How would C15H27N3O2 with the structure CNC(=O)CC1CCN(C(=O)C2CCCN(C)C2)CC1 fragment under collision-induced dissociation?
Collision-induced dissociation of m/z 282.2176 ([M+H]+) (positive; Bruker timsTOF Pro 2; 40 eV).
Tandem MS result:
mz,intensity,formula
70.0660,99,C4H8N+
82.0661,24,C5H8N+
96.0817,29,C6H10N+
98.0971,999,C6H12N+
126.0920,191,C7H12NO+
282.2184,29,C15H28N3O2+
Collision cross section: 169.0
